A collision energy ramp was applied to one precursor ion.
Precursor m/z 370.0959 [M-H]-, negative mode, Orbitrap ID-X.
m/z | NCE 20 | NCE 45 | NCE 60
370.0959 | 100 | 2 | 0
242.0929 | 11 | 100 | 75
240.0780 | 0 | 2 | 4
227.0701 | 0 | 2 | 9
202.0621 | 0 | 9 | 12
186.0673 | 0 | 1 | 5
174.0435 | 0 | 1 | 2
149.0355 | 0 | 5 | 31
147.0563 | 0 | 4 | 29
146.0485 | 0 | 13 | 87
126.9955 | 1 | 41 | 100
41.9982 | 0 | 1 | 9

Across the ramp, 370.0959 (C19H17ClN3O3-) is the base peak at the low end and 126.9955 (C6H4ClO-) at the high end.
Which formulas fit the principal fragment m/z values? 242.0929 C13H12N3O2-; 202.0621 C10H8N3O2-; 147.0563 C8H7N2O-; 126.9955 C6H4ClO-. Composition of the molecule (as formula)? C19H18ClN3O3. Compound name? 5-[3-(2-chlorophenoxy)pyrrolidine-1-carbonyl]-1-methyl-2,3-dihydro-1H-1,3-benzodiazol-2-one. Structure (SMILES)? Cn1c(=O)[nH]c2cc(C(=O)N3CCC(Oc4ccccc4Cl)C3)ccc21.
